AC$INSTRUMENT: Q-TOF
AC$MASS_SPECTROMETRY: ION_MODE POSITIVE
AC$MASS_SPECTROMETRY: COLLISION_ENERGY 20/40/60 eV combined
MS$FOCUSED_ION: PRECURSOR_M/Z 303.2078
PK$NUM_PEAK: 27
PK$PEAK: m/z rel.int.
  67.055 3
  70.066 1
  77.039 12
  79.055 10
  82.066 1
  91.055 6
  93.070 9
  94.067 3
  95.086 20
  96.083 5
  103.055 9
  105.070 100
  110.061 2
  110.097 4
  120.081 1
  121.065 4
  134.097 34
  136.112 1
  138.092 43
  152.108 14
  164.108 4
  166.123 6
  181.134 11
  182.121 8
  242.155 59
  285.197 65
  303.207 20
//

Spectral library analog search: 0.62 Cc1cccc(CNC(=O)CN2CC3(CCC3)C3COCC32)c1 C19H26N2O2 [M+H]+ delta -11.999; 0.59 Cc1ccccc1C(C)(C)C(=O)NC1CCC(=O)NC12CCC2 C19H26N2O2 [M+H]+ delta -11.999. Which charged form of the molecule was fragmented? [M+H]+. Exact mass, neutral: 302.1994. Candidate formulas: C15H27FN2O3 (-0.2 ppm), C18H26N2O2 (+3.6 ppm), C23H26 (-9.7 ppm); 13 CHNOPSFCl formulas within 10 ppm. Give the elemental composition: C18H26N2O2. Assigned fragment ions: 285.197 C18H25N2O+, 242.155 C16H20NO+, 152.108 C9H14NO+, 138.092 C8H12NO+, 134.097 C9H12N+, 105.070 C8H9+, 95.086 C7H11+, 77.039 C6H5+. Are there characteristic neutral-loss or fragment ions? 77.039 = phenyl. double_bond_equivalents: 7. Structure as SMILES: CC(NC(=O)C1(C2(O)CCN(C)CC2)CC1)c1ccccc1.
